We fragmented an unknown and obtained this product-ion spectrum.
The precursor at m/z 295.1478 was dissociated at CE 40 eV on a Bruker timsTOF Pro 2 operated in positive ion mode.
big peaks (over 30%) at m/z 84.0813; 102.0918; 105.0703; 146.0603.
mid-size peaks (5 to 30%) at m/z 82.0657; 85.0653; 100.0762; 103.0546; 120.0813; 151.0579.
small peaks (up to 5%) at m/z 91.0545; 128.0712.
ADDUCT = [M+H]+
DIAGNOSTIC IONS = 91.0545 = benzyl/tropylium
FORMULA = C15H22N2O2S
GROUPS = alcohol; urea; thioether; benzene ring; pyrrolidine
SMILES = CSCc1cccc(CNC(=O)N2CCCC2CO)c1
